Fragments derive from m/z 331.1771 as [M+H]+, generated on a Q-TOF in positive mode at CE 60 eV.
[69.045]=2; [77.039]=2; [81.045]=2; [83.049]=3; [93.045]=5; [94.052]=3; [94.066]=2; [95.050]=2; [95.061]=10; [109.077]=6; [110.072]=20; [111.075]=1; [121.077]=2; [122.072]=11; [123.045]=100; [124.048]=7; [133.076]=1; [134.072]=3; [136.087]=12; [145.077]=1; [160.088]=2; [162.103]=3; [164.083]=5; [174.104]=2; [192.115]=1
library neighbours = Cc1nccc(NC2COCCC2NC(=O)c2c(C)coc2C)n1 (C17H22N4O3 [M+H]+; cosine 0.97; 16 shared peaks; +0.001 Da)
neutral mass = 330.1692
candidate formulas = C9H24ClFN8O2 (+1.0 ppm), C17H22N4O3 (+1.9 ppm), C10H27FN6OS2 (+8.0 ppm); 38 CHNOPSFCl formulas within 10 ppm
formula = C17H22N4O3
rdbe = 9
smiles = Cc1nccc(NC2COCCC2NC(=O)c2oc(C)cc2C)n1
